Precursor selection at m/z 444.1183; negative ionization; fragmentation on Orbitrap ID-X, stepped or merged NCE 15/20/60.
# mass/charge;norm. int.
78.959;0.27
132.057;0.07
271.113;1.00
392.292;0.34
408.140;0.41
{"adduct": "[M+Cl]-", "formula": "C24H21F2NO3", "fragments": "408.140 C24H20F2NO3-", "neutral_losses": "ClH (hydrogen chloride) to 408.140", "class": "Beta lactams", "groups": "lactam; phenol; alcohol; benzene ring; aryl fluoride", "smiles": "O=C1C(CCC(O)c2ccc(F)cc2)C(c2ccc(O)cc2)N1c1ccc(F)cc1", "name": "Ezetimibe"}
